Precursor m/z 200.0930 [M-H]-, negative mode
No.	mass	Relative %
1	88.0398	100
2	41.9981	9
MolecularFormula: C9H15NO4. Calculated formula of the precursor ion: C9H14NO4-. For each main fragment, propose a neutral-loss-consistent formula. 88.0398 C3H6NO2-, 41.9981 CNO-. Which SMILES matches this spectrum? CC(NC(=O)C1CCOCC1)C(=O)O. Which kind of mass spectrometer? Orbitrap ID-X. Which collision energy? NCE 60%.
